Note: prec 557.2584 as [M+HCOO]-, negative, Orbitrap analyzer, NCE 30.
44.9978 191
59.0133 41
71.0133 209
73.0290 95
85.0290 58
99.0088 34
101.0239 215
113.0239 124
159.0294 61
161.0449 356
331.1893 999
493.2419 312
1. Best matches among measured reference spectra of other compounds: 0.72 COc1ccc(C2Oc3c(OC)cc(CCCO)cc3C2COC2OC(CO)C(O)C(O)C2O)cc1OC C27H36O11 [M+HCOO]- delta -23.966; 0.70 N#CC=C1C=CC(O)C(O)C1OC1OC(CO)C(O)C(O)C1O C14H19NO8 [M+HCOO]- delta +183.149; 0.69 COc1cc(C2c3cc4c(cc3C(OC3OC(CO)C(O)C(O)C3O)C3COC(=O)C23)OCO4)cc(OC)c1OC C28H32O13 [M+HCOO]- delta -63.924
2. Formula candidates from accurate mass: C30H38ClFN2O2 (-0.8 ppm), C21H41ClN4O8 (-2.1 ppm), C19H41Cl2F3N6O2 (-3.5 ppm), C26H40O10 (-3.8 ppm), C14H39F2N10O4PS (+3.9 ppm); 114 CHNOPSFCl formulas within 5 ppm
3. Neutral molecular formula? C26H40O10
4. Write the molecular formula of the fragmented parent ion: C27H41O12-
5. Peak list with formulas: 493.2419 C26H37O9-, 331.1893 C20H27O4-, 161.0449 C6H9O5-, 113.0239 C5H5O3-, 101.0239 C4H5O3-, 73.0290 C3H5O2-, 71.0133 C3H3O2-, 44.9978 CHO2-
6. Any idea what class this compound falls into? Organooxygen compounds / Carbohydrates and carbohydrate conjugates
7. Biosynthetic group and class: Terpenoids / Diterpenoids
8. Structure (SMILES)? C=C1CCC2C(C)(CO)C(OC3OC(CO)C(O)C(O)C3O)CCC2(C)C1CC=C1C(=O)OCC1O
9. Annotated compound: 3-O-beta-D-Glucopyranosylandrographolide
